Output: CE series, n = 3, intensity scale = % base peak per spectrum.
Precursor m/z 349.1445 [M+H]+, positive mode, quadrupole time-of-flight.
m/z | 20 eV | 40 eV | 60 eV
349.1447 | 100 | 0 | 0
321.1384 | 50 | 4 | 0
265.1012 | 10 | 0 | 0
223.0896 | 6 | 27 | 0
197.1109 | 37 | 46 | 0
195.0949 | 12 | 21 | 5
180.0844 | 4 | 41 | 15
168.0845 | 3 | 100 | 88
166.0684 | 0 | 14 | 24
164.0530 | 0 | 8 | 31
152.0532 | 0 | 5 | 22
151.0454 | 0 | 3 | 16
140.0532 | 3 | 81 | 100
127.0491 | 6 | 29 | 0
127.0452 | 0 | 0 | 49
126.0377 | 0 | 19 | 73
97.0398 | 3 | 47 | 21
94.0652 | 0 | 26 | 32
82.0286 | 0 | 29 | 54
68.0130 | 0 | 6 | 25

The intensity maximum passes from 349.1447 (C15H21N6O2S+) at low energy to 140.0532 (C7H10NS+) at high energy.
Which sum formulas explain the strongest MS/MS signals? 223.0896 C11H15N2OS+; 197.1109 C10H17N2S+; 195.0949 C10H15N2S+; 180.0844 C10H14NS+; 168.0845 C9H14NS+; 166.0684 C9H12NS+; 164.0530 C9H10NS+; 152.0532 C8H10NS+. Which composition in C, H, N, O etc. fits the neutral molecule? C15H20N6O2S. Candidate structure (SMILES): CCc1csc(C2CCCN(C(=O)c3cn(CC(N)=O)nn3)C2)n1. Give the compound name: 2-{4-[3-(4-ethyl-1,3-thiazol-2-yl)piperidine-1-carbonyl]-1H-1,2,3-triazol-1-yl}acetamide.
